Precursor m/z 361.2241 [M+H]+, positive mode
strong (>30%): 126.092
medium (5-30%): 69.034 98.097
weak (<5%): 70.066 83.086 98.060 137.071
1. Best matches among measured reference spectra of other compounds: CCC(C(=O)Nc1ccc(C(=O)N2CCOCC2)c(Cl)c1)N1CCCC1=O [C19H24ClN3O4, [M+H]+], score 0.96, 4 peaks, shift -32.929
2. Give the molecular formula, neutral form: C19H28N4O3
3. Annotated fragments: 126.092 C7H12NO+; 98.097 C6H12N+; 69.034 C4H5O+
4. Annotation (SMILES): CCOc1cccc(N2CCN(C(=O)C(CC)N3CCCC3=O)CC2)n1
5. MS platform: Bruker timsTOF Pro 2
6. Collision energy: 60 eV
7. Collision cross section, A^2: 181.5
